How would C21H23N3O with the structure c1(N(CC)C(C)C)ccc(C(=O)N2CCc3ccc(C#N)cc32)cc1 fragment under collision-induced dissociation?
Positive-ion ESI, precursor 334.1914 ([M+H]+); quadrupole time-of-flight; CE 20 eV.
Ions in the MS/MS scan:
148.076 = 12
171.056 = 10
264.114 = 4
292.145 = 100
334.192 = 28
Ion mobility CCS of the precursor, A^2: 183.4
